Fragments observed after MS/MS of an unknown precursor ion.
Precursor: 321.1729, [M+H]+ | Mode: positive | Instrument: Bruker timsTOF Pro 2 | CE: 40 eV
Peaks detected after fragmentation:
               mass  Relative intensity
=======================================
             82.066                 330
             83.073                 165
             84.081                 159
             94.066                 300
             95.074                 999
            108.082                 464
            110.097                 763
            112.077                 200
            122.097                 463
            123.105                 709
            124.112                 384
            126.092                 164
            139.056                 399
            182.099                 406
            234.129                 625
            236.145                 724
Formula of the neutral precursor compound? C16H21FN4O2
Translate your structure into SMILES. OC1(Cn2ccnn2)CCCN(CCOc2ccccc2F)C1
